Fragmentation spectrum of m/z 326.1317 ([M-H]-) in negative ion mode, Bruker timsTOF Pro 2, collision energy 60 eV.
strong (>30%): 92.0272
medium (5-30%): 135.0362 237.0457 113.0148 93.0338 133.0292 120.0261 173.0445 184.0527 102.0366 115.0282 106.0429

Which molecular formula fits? C18H18FN3O2
Inferred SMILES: CN(C)C(=O)COc1cccc(CNc2cccc(F)c2C#N)c1
Compound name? 2-(3-{[(2-cyano-3-fluorophenyl)amino]methyl}phenoxy)-N,N-dimethylacetamide
